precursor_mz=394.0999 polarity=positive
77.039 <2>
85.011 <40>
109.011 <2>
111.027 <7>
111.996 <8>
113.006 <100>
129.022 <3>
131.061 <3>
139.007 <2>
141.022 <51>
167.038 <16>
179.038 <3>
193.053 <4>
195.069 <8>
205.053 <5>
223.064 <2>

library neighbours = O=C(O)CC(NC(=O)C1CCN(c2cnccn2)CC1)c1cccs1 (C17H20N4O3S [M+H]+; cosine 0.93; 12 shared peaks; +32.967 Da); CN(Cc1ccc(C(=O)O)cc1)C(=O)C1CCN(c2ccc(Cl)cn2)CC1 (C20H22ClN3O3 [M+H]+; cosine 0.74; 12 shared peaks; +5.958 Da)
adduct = [M+H]+
candidate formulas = C18H17ClF5NO (+1.9 ppm), C13H20N3O9P (-2.8 ppm), C18H20ClN3O3S (+3.1 ppm), C15H15F4N3O5 (-5.5 ppm), C12H17ClFN7O5 (-9.5 ppm); 166 CHNOPSFCl formulas within 10 ppm
formula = C18H20ClN3O3S
precursor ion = C18H21ClN3O3S+
smiles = O=C(O)CC(NC(=O)C1CCN(c2ccc(Cl)cn2)CC1)c1cccs1
instrument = Bruker timsTOF Pro 2
collision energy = 60 eV
ccs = 187.8
